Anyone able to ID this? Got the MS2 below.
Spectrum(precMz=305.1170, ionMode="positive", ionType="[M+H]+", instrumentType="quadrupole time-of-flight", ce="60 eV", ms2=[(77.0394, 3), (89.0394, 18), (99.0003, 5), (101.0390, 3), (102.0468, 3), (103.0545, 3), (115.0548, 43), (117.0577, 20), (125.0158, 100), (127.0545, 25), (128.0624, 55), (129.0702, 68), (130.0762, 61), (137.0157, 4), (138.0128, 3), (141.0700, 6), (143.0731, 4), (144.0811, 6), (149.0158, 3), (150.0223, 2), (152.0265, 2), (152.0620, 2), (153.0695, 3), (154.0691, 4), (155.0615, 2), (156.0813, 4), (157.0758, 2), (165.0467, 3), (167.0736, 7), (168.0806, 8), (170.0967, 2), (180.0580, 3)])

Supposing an [M+H]+ ion, M works out to 305.1170 - 1.0073 = 304.1097 Da.
Of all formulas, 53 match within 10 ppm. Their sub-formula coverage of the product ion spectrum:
C10H14F2N6O3 +0.6 ppm, 81%
C15H17ClN4O +2.1 ppm, 85%
C14H17N4O2P +2.7 ppm, 86%
C8H14ClFN10 +7.2 ppm, 85%
Both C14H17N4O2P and C15H17ClN4O rationalize the MS/MS pattern to the same extent, and the correct formula is C15H17ClN4O (+2.1 ppm, RDBE 9).
Product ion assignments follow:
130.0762 C10H10+, loss of C5H8ClN4O
129.0702 C10H9+, loss of C5H9ClN4O
128.0624 C10H8+, loss of C5H10ClN4O
125.0158 C7H6Cl+, loss of C8H12N4O; chlorobenzyl
115.0548 C9H7+, loss of C6H11ClN4O
Portions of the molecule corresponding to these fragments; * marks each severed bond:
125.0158 *C(*)c1ccccc1Cl
Everything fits CCn1nncc1C(=O)N1CCCC1c1ccccc1Cl, a C15H17ClN4O molecule.
